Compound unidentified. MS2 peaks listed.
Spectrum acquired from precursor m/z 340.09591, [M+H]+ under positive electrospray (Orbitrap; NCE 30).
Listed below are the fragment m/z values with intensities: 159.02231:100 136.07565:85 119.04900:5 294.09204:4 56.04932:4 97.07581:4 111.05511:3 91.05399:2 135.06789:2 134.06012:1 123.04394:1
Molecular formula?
C14H17N3O5S
Write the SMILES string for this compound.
Cc1c(S(=O)(=O)NC(Cc2ccc(O)cc2)C(=O)O)cnn1C
